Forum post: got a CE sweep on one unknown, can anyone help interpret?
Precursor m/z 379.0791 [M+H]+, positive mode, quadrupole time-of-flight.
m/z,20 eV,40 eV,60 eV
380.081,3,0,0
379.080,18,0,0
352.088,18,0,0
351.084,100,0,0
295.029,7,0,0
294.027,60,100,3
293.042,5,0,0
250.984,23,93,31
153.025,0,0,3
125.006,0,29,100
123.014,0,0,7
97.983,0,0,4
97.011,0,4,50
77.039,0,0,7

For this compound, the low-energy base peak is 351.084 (C16H19N2O3S2+) and the high-energy base peak is 125.006 (C6H5OS+).
FRAGMENTS	351.084 C16H19N2O3S2+; 294.027 C13H12NO3S2+; 250.984 C11H7O3S2+; 125.006 C6H5OS+; 97.011 C5H5S+
FORMULA	C17H18N2O4S2
SMILES	c1ccccc1S(=O)(=O)c1ccc(C(=O)N2CCNC(=O)C2(C)C)s1
NAME	4-[5-(benzenesulfonyl)thiophene-2-carbonyl]-3,3-dimethylpiperazin-2-one
